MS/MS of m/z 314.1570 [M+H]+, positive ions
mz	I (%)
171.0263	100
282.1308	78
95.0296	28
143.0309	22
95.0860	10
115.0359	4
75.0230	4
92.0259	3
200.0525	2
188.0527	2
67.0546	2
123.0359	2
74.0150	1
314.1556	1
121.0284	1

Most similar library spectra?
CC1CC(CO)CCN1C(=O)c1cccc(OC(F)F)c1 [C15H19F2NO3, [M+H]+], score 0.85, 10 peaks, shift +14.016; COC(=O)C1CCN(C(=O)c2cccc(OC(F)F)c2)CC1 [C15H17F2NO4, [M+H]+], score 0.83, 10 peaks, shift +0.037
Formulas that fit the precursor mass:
C16H21F2NO3 (+2.5 ppm), C14H23F4NS (+3.2 ppm), C15H23NO6 (-9.0 ppm); 28 CHNOPSFCl formulas within 10 ppm
Which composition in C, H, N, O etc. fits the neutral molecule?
C16H21F2NO3
Main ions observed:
282.1308 C15H18F2NO2+; 171.0263 C8H5F2O2+; 143.0309 C7H5F2O+; 115.0359 C6H5F2+; 95.0860 C7H11+; 95.0296 C6H4F+; 92.0259 C6H4O+; 75.0230 C6H3+
What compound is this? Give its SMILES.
COC1(C)CCCN(C(=O)c2cccc(OC(F)F)c2)CC1
Which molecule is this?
1-[3-(difluoromethoxy)benzoyl]-4-methoxy-4-methylazepane
Which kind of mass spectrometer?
Bruker timsTOF Pro 2
CE:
20/40/60 eV combined
CCS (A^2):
167.9
